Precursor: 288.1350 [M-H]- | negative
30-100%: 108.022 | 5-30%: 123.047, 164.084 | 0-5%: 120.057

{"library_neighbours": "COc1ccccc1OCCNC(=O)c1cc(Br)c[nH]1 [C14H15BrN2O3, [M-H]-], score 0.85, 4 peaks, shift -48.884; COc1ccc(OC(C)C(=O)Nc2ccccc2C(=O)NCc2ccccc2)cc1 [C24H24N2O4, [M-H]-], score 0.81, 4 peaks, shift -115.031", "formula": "C15H19N3O3", "precursor_ion": "C15H18N3O3-", "fragments": "164.084 C8H10N3O-; 123.047 C7H7O2-; 108.022 C4H2N3O-", "smiles": "COc1ccc(OC(C)CNC(=O)c2cc(C)n[nH]2)cc1", "instrument": "Bruker timsTOF Pro 2", "collision_energy": "20/40/60 eV combined"}
